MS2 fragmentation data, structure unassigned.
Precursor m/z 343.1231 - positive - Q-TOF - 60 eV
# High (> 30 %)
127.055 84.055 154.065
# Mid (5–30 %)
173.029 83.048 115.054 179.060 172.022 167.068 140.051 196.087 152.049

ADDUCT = [M+H]+
FORMULA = C17H18N4O2S
SMILES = c1cc2c3c(cccc3c1)N(Cc1ncnn1CC(C)C)S2(=O)=O
